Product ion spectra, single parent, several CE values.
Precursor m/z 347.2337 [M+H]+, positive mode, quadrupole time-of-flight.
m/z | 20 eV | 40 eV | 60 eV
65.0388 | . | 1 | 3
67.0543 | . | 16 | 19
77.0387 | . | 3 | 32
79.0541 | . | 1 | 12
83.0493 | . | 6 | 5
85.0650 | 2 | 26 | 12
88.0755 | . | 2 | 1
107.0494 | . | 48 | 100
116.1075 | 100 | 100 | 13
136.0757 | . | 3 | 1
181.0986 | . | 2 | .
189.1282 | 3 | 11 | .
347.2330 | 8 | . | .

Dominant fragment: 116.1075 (C6H14NO+) at low energy, 107.0494 (C7H7O+) at high energy.
1. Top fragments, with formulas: 189.1282 C13H17O+, 116.1075 C6H14NO+, 107.0494 C7H7O+, 85.0650 C5H9O+, 79.0541 C6H7+, 77.0387 C6H5+, 67.0543 C5H7+
2. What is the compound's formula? C20H30N2O3
3. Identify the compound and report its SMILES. CN(C(=O)NCc1cccc(OC2CCCCC2)c1)C1CCOCC1
